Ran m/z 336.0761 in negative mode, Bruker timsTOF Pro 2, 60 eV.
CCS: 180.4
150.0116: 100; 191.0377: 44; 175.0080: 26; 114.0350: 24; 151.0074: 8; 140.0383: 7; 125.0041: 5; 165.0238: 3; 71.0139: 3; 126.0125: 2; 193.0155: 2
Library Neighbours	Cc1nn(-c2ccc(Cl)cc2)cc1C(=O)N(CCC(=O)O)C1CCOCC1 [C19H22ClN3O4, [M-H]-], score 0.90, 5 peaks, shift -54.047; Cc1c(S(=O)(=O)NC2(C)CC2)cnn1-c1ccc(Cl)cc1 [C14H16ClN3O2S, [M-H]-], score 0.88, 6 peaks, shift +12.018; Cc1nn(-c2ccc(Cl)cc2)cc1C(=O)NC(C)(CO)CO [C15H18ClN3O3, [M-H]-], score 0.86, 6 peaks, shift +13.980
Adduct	[M-H]-
Neutral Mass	337.0829
Formula	C15H16ClN3O4
Groups	carboxylic acid, amide, alcohol, benzene ring, pyrazole, aryl chloride
Smiles	Cc1nn(-c2ccc(Cl)cc2)cc1C(=O)NCCC(O)C(=O)O
